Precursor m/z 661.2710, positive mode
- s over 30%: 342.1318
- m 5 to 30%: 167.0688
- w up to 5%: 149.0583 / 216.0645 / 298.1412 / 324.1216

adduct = [2M+Na]+
formula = C17H21NO5
rdbe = 8
smiles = O=C(O)C1c2ccccc2OCCN1C(=O)CC1(O)CCCC1
instrument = Bruker timsTOF Pro 2
collision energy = 20/40/60 eV combined
ccs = 249.6
